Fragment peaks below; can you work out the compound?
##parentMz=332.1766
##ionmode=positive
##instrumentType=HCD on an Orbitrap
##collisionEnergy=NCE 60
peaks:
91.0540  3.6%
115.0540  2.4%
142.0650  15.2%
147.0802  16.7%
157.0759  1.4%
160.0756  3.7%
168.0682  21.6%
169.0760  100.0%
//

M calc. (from [M+H]+): 332.1766 - 1.0073 = 331.1693 Da
17 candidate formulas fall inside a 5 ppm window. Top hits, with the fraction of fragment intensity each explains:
C18H22FN3O2 -0.9 ppm, 100%
C9H24F2N7O2P -1.2 ppm, 83%
C21H21N3O +2.6 ppm, 100%
Equal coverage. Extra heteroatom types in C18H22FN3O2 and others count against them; C21H21N3O stands (+2.6 ppm, RDBE 13).
Diagnostic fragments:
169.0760 C11H9N2+, loss of C10H13NO
168.0682 C11H8N2+, loss of C10H14NO
160.0756 C10H10NO+, loss of C11H12N2
147.0802 C10H11O+, loss of C11H11N3
142.0650 C10H8N+, loss of C11H14N2O
91.0540 C7H7+, loss of C14H15N3O; benzyl/tropylium
Fragment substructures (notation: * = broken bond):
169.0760 *Cc1cccnc1-c1ccncc1
168.0682 *Cc1cccnc1-c1ccncc1
160.0756 *NC(=O)c1ccc(CCC)cc1
147.0802 *C(=O)c1ccc(CCC)cc1
Output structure CCCc1ccc(C(=O)NCc2cccnc2-c2ccncc2)cc1, formula C21H21N3O.
